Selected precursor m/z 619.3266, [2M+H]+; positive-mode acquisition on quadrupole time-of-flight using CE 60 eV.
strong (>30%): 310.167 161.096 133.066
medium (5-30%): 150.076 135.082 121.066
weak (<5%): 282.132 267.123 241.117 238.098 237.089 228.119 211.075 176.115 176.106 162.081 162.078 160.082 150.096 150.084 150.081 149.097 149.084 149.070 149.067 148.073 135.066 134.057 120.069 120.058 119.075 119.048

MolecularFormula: C17H19N5O
Annotated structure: c1cc(NC2CC2c2ccc(OCC)cc2)nn2c(C)nnc12
